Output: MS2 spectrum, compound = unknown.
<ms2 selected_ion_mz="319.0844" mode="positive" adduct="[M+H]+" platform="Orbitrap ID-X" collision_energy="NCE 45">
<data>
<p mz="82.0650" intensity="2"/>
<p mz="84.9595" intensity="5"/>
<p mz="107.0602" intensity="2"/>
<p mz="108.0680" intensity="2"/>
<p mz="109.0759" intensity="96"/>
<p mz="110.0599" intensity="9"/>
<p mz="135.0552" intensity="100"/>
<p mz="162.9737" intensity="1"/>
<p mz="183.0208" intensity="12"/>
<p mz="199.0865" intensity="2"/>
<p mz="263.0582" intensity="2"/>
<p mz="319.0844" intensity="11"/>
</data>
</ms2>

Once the [M+H]+ adduct is accounted for, M = 319.0844 - 1.0073 = 318.0771 Da.
Accurate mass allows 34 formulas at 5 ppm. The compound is C16H15ClN2O3 (0.0 ppm, 10 rings plus double bonds).
Fragment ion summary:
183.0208 C9H8ClO2+, loss of C7H8N2O
135.0552 C7H7N2O+, loss of C9H9ClO2
109.0759 C6H9N2+, loss of C10H7ClO3
Observed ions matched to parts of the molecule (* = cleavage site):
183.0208 *Cc1cc(Cl)c2c(c1)OCCO2
135.0552 *C(=O)Nc1cnccc1C
109.0759 *Nc1cnccc1C
All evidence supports C16H15ClN2O3 with the connectivity Cc1ccncc1NC(=O)Cc1cc(Cl)c2c(c1)OCCO2.
